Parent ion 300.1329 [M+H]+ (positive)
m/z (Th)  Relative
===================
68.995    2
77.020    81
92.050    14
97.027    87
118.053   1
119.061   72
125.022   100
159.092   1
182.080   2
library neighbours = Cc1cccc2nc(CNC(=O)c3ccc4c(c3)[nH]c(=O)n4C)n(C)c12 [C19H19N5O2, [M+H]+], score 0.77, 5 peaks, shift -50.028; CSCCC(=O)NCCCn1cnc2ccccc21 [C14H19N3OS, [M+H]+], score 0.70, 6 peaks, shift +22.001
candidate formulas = C12H21F3NO2P (-1.9 ppm), C8H21N5O5S (-2.4 ppm), C14H16F3N3O (+3.6 ppm), C16H17N3O3 (-4.6 ppm), C9H17N9OS (-6.9 ppm); 32 CHNOPSFCl formulas within 10 ppm
formula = C14H16F3N3O
precursor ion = C14H17F3N3O+
fragments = 125.022 C4H4F3O+, 97.027 C3H4F3+, 92.050 C6H6N+, 77.020 C3H3F2+
rdbe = 7
groups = amide; benzene ring; imidazole; trifluoromethyl
smiles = O=C(CCC(F)(F)F)NCCCn1cnc2ccccc21
instrument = Bruker timsTOF Pro 2
collision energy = 60 eV
